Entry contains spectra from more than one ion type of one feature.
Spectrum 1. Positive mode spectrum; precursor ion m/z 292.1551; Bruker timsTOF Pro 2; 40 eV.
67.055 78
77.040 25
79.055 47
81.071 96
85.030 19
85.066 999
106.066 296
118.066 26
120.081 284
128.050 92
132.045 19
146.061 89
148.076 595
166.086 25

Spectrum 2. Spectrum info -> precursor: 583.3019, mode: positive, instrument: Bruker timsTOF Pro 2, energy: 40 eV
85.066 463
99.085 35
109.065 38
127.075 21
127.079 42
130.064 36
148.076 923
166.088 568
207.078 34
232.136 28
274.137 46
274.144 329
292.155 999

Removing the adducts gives 291.1478 from 292.1551 as [M+H]+, 291.1473 from 583.3019 as [2M+H]+.
Formula: C16H21NO4
Fragments: from the [2M+H]+ precursor, 292.155 C16H22NO4+, 274.144 C16H20NO3+, 166.088 C9H12NO2+, 148.076 C9H10NO+, 85.066 C5H9O+
Smiles: O=C(O)CCc1cccc(NC(=O)CC2CCCCO2)c1
Name: 3-{3-[2-(oxan-2-yl)acetamido]phenyl}propanoic acid
